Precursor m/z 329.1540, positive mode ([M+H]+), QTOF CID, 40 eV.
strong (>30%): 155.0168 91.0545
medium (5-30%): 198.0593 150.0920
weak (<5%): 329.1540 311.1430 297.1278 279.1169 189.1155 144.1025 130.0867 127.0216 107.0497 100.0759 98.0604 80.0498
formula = C15H24N2O4S
name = 3-{[(2S,4R)-2-(hydroxymethyl)-4-methoxypyrrolidin-1-yl]methyl}-N,N-dimethylbenzene-1-sulfonamide
smiles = COC1CC(CO)N(Cc2cccc(S(=O)(=O)N(C)C)c2)C1
